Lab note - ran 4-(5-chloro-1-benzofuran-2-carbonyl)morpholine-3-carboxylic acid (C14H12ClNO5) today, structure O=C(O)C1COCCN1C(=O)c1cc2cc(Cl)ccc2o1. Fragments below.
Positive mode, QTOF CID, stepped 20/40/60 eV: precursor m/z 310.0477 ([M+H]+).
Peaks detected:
178.990 100
264.043 51
123.000 44
86.060 3
310.048 2
